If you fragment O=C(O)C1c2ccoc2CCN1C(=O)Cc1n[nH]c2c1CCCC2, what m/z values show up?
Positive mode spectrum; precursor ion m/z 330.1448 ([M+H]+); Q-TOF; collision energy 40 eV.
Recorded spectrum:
minor:
107.061 [C6H7N2+], 139.039 [C7H7O3+]
intermediate:
163.087 [C9H11N2O+]
dominant:
135.092 [C8H11N2+], 122.061 [C7H8NO+]
